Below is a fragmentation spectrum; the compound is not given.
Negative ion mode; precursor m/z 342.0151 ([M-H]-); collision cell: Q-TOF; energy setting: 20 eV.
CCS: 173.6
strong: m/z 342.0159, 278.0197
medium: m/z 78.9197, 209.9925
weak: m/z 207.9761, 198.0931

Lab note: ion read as [M-H]-, so M = 342.0151 + 1.0073 = 343.0224 Da.
The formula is C14H15BrFNO3 (+1.3 ppm, RDBE 7).
Assign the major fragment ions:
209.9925 C9H9BrN-, loss of C5H5FO3
78.9197 Br-, loss of C14H14FNO3; bromide
The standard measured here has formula C14H15BrFNO3 and structure O=C(O)C1(C(=O)NCCCc2ccc(Br)cc2F)CC1.
